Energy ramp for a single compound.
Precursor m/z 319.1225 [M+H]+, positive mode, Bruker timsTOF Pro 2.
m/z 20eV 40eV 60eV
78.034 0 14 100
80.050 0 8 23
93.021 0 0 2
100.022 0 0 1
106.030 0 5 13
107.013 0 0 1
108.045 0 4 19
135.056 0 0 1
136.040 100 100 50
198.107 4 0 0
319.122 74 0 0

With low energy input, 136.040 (C7H6NO2+) is the prominent product ion; with high energy input, 78.034 (C5H4N+) is.
FRAGMENTS: 136.040 C7H6NO2+; 108.045 C6H6NO+; 106.030 C6H4NO+; 80.050 C5H6N+; 78.034 C5H4N+
FORMULA: C15H18N4O2S
SMILES: COc1ncccc1C(=O)N1CCN(c2nc(C)cs2)CC1
